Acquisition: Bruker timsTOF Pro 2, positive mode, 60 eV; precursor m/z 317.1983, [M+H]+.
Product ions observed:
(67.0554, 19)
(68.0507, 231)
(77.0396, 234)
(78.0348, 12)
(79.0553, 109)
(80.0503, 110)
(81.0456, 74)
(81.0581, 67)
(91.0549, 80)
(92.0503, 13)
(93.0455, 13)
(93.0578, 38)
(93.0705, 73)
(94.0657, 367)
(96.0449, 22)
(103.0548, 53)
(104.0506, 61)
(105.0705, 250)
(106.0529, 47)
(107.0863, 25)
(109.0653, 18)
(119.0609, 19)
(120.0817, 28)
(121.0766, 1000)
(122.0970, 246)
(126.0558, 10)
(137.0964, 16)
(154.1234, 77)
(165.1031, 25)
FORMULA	C17H24N4O2
SMILES	COC1C2CC3CN(C(=O)NC4CCCc5cn[nH]c54)C1C3C2
NAME	2-methoxy-N-(4,5,6,7-tetrahydro-1H-indazol-7-yl)-4-azatricyclo[4.2.1.0,3,7]nonane-4-carboxamide
